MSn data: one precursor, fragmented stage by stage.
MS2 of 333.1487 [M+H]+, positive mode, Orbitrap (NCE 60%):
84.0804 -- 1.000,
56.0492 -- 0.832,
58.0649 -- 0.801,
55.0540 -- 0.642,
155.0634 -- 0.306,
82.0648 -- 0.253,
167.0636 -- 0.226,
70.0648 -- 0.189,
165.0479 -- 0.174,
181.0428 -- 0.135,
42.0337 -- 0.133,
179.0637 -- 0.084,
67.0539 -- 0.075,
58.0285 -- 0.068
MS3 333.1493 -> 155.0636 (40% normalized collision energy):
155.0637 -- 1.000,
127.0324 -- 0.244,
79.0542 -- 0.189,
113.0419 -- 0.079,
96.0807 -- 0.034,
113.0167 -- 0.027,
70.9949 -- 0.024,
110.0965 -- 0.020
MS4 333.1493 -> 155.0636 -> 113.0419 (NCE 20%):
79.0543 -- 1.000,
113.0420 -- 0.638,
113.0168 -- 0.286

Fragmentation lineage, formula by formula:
C15H21N6OS+ -(C8H10N4O)-> C7H11N2S+ -(CH2N2)-> C6H9S+
formula	C15H20N6OS
smiles	C1CNCCC1n1cc(C(=O)Nc2nc3c(s2)CCCC3)nn1
